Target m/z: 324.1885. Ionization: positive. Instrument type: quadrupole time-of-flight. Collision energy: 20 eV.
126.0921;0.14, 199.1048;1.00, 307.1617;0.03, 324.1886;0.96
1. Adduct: [M+H]+
2. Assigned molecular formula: C17H23F2N3O
3. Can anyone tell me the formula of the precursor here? C17H24F2N3O+
4. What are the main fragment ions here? 199.1048 C10H13F2N2+; 126.0921 C7H12NO+
5. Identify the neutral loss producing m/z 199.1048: C7H11NO
6. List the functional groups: amide; primary amine; aniline nitrogen; benzene ring; piperazine; aryl fluoride
7. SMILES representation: NC1CCCC(C(=O)N2CCN(c3cc(F)ccc3F)CC2)C1
